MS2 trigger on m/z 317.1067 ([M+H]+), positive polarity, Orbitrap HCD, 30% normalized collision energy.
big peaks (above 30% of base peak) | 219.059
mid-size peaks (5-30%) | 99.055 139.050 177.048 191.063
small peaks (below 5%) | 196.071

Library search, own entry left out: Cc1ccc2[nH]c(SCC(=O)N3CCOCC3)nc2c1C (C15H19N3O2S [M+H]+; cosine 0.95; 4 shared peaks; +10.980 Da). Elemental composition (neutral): C15H16N4O2S. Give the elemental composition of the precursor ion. C15H17N4O2S+. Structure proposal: Cc1cc(NC(=O)CSc2nc3cc(C)c(C)cc3[nH]2)no1.
